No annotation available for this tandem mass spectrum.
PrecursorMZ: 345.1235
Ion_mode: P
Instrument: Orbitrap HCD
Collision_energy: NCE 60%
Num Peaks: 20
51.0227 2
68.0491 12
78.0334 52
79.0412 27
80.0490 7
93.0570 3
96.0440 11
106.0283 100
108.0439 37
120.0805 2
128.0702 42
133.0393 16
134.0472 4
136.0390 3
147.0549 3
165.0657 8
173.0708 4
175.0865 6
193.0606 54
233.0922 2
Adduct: [M+H]+
Formula: C18H17FN2O4
Smiles: COC(=O)C1CC(Oc2ccccc2F)CN1C(=O)c1cccnc1
